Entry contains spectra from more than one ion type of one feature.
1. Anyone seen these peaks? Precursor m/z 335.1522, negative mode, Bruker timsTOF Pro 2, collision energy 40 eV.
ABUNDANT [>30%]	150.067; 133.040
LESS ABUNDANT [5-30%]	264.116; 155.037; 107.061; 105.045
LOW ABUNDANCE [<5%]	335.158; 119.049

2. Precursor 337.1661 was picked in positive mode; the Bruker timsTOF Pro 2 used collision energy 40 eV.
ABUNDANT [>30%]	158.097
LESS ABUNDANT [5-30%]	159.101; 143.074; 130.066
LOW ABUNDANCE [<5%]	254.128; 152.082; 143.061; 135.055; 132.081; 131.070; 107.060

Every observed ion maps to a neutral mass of 336.1595 from 335.1522 as [M-H]-; 336.1588 from 337.1661 as [M+H]+.
- Elemental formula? C19H20N4O2
- Which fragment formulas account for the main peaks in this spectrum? from the [M+H]+ precursor, 158.097 C11H12N+, 143.074 C10H9N+, 143.061 C9H7N2+, 135.055 C7H7N2O+, 130.066 C9H8N+
- 2D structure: c1(NC(N)=O)ccc(NC(=O)Cc2cn(CC)c3ccccc23)cc1
